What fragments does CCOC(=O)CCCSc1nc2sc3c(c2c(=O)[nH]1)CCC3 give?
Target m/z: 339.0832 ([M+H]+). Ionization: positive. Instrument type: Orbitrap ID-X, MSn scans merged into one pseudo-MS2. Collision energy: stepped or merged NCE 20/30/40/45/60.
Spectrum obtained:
Mass,I (%)
43.0177,19
45.0334,30
58.9949,3
65.0385,4
69.0332,8
87.0437,100
115.0750,86
141.0479,17
142.0558,13
156.0714,6
157.0792,34
183.0587,8
207.9885,4
225.0150,5
293.0415,13
339.0828,25
